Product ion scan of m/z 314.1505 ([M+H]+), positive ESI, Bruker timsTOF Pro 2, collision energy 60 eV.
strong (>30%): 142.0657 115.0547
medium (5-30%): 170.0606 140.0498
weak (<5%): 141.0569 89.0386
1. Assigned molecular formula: C17H19N3O3
2. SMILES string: COC1CC(C(N)=O)N(C(=O)c2cccc3ccc(C)nc23)C1
